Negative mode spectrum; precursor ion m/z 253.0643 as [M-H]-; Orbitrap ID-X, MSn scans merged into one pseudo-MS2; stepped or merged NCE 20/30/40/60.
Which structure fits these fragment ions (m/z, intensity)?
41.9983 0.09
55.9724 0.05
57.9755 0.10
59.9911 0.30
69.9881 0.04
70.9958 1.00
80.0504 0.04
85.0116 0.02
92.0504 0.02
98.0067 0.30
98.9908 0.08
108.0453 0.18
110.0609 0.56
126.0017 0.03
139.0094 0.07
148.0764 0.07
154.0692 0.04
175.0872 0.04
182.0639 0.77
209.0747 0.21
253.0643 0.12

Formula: C11H14N2O3S
SMILES: Cc1ncsc1C(=O)N1CCCCC1C(=O)O
